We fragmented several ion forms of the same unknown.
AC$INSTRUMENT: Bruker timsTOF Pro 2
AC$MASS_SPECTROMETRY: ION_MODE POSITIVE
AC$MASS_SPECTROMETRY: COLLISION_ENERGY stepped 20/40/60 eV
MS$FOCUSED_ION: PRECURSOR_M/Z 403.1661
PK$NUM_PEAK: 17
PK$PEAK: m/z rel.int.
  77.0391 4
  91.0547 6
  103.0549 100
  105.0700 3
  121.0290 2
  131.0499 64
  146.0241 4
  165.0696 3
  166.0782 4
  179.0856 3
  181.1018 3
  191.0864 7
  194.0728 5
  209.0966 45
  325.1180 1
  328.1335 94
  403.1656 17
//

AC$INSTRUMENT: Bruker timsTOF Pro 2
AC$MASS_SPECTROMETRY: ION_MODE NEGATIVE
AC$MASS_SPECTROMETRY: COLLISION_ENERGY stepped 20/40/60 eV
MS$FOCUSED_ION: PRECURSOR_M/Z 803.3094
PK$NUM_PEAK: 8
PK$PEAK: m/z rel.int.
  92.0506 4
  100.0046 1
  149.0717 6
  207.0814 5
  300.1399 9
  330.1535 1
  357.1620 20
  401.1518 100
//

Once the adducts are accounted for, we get 402.1588 from 403.1661 as [M+H]+; 402.1583 from 803.3094 as [2M-H]-.
Q: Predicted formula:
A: C24H22N2O4
Q: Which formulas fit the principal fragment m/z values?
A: from the [M+H]+ precursor, 328.1335 C22H18NO2+; 209.0966 C15H13O+; 191.0864 C15H11+; 131.0499 C9H7O+; 103.0549 C8H7+
Q: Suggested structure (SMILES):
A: O=C(O)CNC(=O)c1ccc(NC(=O)c2ccccc2CCc2ccccc2)cc1
